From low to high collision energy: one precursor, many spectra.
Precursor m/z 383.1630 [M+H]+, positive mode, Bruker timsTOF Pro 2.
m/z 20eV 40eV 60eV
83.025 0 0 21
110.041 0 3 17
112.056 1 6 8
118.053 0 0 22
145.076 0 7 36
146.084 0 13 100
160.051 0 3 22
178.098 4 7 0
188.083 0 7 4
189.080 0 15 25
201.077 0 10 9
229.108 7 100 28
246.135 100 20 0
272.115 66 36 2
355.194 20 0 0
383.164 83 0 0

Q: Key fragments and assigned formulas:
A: 272.115 C13H14N5O2+; 246.135 C12H16N5O+; 229.108 C12H13N4O+; 189.080 C11H10FN2+; 160.051 C8H6N3O+; 145.076 C9H9N2+; 110.041 C6H5FN+
Q: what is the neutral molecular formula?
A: C19H19FN6O2
Q: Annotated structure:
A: Cc1noc(-c2cccnc2N2CCC(NC(=O)Nc3ccc(F)cc3)C2)n1
